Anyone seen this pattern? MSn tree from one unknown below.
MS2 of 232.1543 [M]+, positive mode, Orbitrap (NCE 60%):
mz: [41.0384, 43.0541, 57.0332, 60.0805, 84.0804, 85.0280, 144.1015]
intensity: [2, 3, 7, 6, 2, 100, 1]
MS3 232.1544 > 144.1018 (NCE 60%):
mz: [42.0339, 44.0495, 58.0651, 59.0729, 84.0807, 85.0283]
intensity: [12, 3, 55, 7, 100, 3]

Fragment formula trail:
C11H22NO4+ -(C4H8O2)-> C7H14NO2+
FORMULA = C11H22NO4+
CLASS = Fatty Acyls / Fatty acid esters
SMILES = CCCC(=O)OC(CC(=O)O)C[N+](C)(C)C
NAME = O-Butanoylcarnitine
